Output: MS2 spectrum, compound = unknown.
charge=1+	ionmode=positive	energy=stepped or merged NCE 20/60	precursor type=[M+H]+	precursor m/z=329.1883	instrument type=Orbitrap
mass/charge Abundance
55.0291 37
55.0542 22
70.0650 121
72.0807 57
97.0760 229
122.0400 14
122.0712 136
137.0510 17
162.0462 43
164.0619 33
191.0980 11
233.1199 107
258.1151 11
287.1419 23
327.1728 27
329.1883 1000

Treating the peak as [M+H]+ leaves a neutral of 329.1883 - 1.0073 = 328.1810 Da.
Candidates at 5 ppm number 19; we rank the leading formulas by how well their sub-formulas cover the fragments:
C17H21FN6 -0.5 ppm, 100%
C14H22F2N6O -3.9 ppm, 79%
C16H28N2O3S -3.2 ppm, 76%
Consensus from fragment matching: C17H21FN6 (-0.5 ppm error, RDBE 10).
Going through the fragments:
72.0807 C4H10N+, loss of C13H12FN5
70.0650 C4H8N+, loss of C13H14FN5; pyrrolinium (proline/pyrrolidine immonium)
The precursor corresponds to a C17H21FN6 species with structure Fc1ccc(Nc2nc(N3CCCC3)nc(N3CCCC3)n2)cc1.
